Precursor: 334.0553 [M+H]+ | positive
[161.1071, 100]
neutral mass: 333.0477
formula: C15H16BrN3O
fragments: 161.1071 C10H13N2+
smiles: Brc1cnccc1OC1CCN(Cc2ccccn2)C1
instrument: Orbitrap ID-X
collision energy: 20% (normalized)
